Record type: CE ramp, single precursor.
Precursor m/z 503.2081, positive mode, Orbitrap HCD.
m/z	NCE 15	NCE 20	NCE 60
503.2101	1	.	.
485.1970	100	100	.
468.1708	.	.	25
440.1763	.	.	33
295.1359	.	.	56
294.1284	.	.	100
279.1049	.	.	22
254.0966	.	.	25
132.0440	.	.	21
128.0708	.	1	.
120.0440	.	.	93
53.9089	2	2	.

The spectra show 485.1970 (C31H25N4O2+) as the strongest signal at low energy, with 294.1284 (C22H16N+) taking its place at high energy.
State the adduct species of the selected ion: [M+H]+. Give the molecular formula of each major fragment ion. 485.1970 C31H25N4O2+; 468.1708 C31H22N3O2+; 440.1763 C30H22N3O+; 295.1359 C22H17N+; 294.1284 C22H16N+. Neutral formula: C31H26N4O3. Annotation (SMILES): Cc1c(-c2ccc(C(N)=O)c3[nH]c4cc(C(C)(C)O)ccc4c23)cccc1-n1cnc2ccccc2c1=O.
